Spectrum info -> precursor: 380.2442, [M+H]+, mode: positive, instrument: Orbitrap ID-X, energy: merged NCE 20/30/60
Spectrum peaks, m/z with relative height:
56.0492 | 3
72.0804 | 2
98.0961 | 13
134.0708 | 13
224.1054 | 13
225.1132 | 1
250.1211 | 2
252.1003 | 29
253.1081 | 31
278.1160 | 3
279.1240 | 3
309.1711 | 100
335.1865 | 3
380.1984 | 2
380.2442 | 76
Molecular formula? C22H29N5O. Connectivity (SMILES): CCCCOc1ccc(-c2cc3c(N4CCN(CC)CC4)nccn3n2)cc1. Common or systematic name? 1-[2-(4-BUTOXYPHENYL)PYRAZOLO[1,5-A]PYRAZIN-4-YL]-4-ETHYLPIPERAZINE.
